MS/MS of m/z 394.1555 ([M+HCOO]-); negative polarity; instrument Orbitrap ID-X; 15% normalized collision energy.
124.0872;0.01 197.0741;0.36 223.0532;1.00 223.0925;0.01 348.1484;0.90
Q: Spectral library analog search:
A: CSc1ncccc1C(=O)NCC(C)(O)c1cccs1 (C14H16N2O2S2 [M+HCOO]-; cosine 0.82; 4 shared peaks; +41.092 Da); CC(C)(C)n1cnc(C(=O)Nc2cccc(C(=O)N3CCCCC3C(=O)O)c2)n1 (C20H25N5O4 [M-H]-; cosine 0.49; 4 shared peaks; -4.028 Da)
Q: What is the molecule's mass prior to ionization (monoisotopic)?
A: 349.1572
Q: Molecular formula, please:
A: C16H23N5O2S
Q: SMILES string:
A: CCCn1nccc1NC(=O)NC(CC)C(=O)NCc1cccs1
